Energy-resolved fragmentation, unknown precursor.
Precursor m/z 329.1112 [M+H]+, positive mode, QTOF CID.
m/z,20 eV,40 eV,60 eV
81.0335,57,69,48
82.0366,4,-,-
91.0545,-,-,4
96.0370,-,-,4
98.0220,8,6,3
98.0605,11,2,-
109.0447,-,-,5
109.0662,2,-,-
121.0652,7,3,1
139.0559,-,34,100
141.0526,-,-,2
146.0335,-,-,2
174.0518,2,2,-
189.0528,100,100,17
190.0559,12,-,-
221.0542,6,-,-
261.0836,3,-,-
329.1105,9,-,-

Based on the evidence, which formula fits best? C15H15F3N2O3
Identify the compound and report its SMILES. COc1ccc(C(NC(=O)NCc2ccco2)C(F)(F)F)cc1
